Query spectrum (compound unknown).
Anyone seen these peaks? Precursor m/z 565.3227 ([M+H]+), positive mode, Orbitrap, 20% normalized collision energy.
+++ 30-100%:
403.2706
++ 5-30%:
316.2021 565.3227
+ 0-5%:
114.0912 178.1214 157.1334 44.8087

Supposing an [M+H]+ ion, M works out to 565.3227 - 1.0073 = 564.3154 Da.
Formula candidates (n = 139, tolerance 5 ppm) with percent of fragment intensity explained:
C28H44N4O8 -0.9 ppm, 98%
C24H49ClN8OS2 -0.9 ppm, 98%
C24H40F4N8O3 -0.9 ppm, 98%
C19H46FN8O8P -1.1 ppm, 98%
C27H39F3N8O2 +1.1 ppm, 98%
Fragment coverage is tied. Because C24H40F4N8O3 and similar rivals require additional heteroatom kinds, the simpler C28H44N4O8 is chosen (-0.9 ppm; RDBE 9).
The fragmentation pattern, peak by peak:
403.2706 C22H35N4O3+, loss of an anhydrohexose (C6H10O5)
316.2021 C18H26N3O2+, loss of C10H19NO6
Annotation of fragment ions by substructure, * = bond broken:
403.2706 *Oc1n[nH]c(C(C)C)c1Cc1ccc(OCCCNCC(C)(C)C(N)=O)cc1C
316.2021 *CNCCCOc1ccc(Cc2c(O*)n[nH]c2C(C)C)c(C)c1
Compound: Mizagliflozin. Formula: C28H44N4O8. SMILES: Cc1cc(OCCCNCC(C)(C)C(N)=O)ccc1Cc1c(OC2OC(CO)C(O)C(O)C2O)n[nH]c1C(C)C.
